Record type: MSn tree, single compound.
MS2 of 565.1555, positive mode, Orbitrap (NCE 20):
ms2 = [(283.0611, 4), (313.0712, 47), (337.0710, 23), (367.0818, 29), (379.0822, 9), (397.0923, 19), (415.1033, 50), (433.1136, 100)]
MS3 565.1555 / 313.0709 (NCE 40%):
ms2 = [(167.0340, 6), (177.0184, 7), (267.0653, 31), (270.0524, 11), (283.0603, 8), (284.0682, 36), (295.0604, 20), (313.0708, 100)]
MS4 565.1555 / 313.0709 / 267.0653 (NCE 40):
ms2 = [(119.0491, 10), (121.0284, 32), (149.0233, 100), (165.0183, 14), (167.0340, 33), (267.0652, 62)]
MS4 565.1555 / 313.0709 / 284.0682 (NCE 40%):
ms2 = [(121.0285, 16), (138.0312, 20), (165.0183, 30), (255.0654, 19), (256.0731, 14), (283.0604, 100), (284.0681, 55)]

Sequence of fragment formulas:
C26H29O14+, minus C9H16O8 gives C17H13O6+, minus CH2O2 gives C16H11O4+
C26H29O14+, minus C9H16O8 gives C17H13O6+, minus CHO gives C16H12O5+
{"adduct": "[M+H]+", "formula": "C26H28O14", "smiles": "O=c1cc(-c2ccc(O)cc2)oc2cc(O)c(C3OC(CO)C(O)C(O)C3OC3OCC(O)C(O)C3O)c(O)c12", "name": "Isovitexin 2''-O-arabinoside"}
